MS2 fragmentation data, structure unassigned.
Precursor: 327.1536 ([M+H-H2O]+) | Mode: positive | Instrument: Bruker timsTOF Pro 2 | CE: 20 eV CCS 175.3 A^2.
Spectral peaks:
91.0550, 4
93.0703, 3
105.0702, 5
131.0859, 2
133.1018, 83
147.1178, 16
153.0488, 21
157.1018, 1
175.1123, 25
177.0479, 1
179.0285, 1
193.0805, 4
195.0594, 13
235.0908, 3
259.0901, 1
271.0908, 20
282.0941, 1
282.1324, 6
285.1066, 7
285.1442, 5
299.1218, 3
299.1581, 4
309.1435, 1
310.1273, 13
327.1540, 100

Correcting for [M+H-H2O]+, the parent compound comes out at 327.1536 + 17.0033 = 344.1569 Da.
Got 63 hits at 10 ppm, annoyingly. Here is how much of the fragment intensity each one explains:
C10H26FN6O2PS +2.7 ppm, 91%
C19H24N2O2S +3.0 ppm, 98%
C11H20N8O5 +3.6 ppm, 80%
C18H26ClFO3 +4.2 ppm, 89%
C9H22F2N8O2S +4.2 ppm, 87%
Fragment-based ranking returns C19H24N2O2S; error = +3.0 ppm, RDBE = 9.
Given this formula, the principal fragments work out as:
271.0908 C15H15N2OS+, loss of C4H8
175.1123 C12H15O+, loss of C7H8N2S
153.0488 C7H9N2S+, loss of C12H14O
147.1178 C11H15+, loss of C8H8N2OS
133.1018 C10H13+, loss of C9H10N2OS
Putative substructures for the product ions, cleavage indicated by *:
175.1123 *C(=O)CC12CC3CC(CC(*)(C3)C1)C2
153.0488 *Nc1sc(CC)cc1C#N
147.1178 *CC12CC3CC(CC(*)(C3)C1)C2
133.1018 *C12CC3CC(C1)CC(*)(C3)C2
The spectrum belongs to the C19H24N2O2S compound CCc1cc(C#N)c(NC(=O)CC23CC4CC(CC(O)(C4)C2)C3)s1.
